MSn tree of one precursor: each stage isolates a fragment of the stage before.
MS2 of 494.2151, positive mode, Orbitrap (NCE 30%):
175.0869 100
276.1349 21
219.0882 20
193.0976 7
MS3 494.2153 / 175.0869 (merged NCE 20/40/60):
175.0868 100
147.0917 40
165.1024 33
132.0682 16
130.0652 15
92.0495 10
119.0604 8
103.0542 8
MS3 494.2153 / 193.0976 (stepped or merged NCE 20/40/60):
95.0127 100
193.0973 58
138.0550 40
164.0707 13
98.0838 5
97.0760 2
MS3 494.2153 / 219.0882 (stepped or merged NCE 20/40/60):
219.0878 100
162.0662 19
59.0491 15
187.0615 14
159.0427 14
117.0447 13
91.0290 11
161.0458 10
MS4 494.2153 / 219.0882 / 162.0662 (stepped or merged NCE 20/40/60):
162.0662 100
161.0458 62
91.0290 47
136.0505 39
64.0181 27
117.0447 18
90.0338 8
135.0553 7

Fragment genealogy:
C24H28N7O5+, minus C14H17N5O4 gives C10H11N2O+
C24H28N7O5+, minus C14H15N5O3 gives C10H13N2O2+
C24H28N7O5+, minus C14H17N3O3 gives C10H11N4O2+, minus C2H3NO gives C8H8N3O+
1. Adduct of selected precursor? [M+H]+
2. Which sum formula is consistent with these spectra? C24H27N7O5
3. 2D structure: COCCNc1cc(NC(=O)N2CCCc3cc(CN4CCOCC4=O)c(C=O)nc32)ncc1C#N
4. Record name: FGFR4-IN-1
